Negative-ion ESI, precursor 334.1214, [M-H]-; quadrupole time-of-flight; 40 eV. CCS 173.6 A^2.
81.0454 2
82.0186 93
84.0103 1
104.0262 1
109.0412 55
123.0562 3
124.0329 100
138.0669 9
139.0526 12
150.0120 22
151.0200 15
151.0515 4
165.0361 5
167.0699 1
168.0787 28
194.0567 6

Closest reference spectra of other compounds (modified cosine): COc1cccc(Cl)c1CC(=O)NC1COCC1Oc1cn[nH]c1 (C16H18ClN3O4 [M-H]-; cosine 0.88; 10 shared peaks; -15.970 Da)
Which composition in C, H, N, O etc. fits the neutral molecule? C16H18FN3O4
Top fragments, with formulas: 151.0200 C8H4FO2-; 138.0669 C6H8N3O-; 109.0412 C5H5N2O-
Groups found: amide; methoxy; benzene ring; pyrazole; aryl fluoride
Best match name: 2-(5-fluoro-2-methoxyphenyl)-N-[(3S,4S)-4-(1H-pyrazol-4-yloxy)oxolan-3-yl]acetamide
Structure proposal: COc1ccc(F)cc1CC(=O)NC1COCC1Oc1cn[nH]c1
